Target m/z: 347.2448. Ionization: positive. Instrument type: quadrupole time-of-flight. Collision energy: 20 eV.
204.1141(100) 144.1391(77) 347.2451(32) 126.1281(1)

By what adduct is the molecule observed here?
[M+H]+
Formula:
C19H30N4O2
Write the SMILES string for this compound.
CN(CC1CCCCC1O)C(=O)NC1CCCN(c2ccccn2)C1
